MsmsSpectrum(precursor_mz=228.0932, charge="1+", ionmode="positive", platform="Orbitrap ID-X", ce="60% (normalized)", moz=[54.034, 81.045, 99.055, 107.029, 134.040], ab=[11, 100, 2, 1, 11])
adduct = [M+H]+
candidate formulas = C13H10FN3 (+0.2 ppm), C6H18N3O2PS (+0.8 ppm), C5H14FN5O2S (+3.1 ppm); 5 CHNOPSFCl formulas within 5 ppm
formula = C13H10FN3
smiles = N#Cc1ccc(C2CCc3cncn32)c(F)c1
name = osilodrostat
